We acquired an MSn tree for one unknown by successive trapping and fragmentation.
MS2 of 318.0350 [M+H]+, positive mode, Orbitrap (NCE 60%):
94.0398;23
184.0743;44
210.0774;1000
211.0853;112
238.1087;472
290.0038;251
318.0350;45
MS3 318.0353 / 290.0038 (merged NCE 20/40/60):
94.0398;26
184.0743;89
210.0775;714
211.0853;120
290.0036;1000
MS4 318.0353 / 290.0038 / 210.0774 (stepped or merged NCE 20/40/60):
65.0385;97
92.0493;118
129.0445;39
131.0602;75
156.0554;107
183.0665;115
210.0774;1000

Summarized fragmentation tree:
C13H13BrN5+, minus C2H4 gives C11H9BrN5+, minus BrH gives C11H8N5+
Question: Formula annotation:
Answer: C13H12BrN5
Question: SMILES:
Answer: CCn1cnc2c(Nc3cccc(Br)c3)ncnc21
